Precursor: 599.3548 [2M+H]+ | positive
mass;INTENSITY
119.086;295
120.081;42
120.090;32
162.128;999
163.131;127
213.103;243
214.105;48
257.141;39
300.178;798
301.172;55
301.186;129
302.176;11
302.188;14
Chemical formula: C16H21N5O. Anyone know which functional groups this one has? lactam, tertiary amine, benzene ring. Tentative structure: c12nnc(CN(C)Cc3cc(C)ccc3C)n1CCNC2=O. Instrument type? Bruker timsTOF Pro 2. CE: 40 eV. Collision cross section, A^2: 236.0.
